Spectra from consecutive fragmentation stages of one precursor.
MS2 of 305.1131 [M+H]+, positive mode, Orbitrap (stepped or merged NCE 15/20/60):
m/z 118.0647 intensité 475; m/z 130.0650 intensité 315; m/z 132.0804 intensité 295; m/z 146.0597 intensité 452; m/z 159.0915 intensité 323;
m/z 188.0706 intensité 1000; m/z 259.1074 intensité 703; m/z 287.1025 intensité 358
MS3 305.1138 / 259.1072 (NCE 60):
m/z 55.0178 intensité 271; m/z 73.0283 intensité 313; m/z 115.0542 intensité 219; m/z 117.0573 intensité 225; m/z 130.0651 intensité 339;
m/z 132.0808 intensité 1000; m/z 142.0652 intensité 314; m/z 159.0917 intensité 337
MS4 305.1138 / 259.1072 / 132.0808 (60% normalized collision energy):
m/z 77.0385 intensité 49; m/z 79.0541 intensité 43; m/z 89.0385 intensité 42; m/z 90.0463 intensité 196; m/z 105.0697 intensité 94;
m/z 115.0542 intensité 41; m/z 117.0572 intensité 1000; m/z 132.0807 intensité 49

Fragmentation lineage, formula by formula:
C15H17N2O5+, minus CH2O2 gives C14H15N2O3+, minus C5H5NO3 gives C9H10N+
Neutral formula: C15H16N2O5. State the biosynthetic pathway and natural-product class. Amino acids and Peptides > Small peptides > Dipeptides. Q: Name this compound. N-(3-carboxypropanoyl)tryptophan. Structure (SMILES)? O=C(O)CCC(=O)NC(Cc1c[nH]c2ccccc12)C(=O)O.
